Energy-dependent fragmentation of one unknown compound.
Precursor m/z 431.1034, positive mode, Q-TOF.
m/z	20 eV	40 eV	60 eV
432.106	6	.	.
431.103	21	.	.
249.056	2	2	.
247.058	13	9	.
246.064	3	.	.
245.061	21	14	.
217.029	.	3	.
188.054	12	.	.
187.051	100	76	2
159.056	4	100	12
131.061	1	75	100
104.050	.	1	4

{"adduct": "[M+H]+", "fragments": "245.061 C11H15Cl2N2+; 159.056 C9H7N2O+; 131.061 C8H7N2+", "formula": "C21H20Cl2N4O2", "smiles": "O=C(Cn1c(=O)cnc2ccccc21)N1CCCN(c2ccc(Cl)c(Cl)c2)CC1"}
